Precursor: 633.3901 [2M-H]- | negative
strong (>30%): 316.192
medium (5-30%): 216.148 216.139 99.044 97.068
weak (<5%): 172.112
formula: C19H27NO3
fragments: 316.192 C19H26NO3-, 216.139 C14H18NO-, 172.112 C12H14N-, 99.044 C5H7O2-, 97.068 C6H9O-
smiles: CC(C)(CC(=O)O)CC(=O)N1CC(C)(C)CC1c1ccccc1
instrument: Bruker timsTOF Pro 2
collision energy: 60 eV
ccs: 253.3
